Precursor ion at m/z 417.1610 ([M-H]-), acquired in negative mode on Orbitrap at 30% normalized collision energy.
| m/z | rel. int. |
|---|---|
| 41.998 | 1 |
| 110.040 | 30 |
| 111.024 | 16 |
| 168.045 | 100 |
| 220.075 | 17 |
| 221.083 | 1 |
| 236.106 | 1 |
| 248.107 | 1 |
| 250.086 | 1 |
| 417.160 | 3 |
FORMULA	C25H23FN2O3
PRECURSOR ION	C25H22FN2O3-
FRAGMENTS	220.075 C15H10NO-
SMILES	COc1ccc(C(CNC(=O)COc2ccc(F)cc2)c2c[nH]c3ccccc23)cc1
NAME	2-(4-fluorophenoxy)-N-[2-(1H-indol-3-yl)-2-(4-methoxyphenyl)ethyl]acetamide
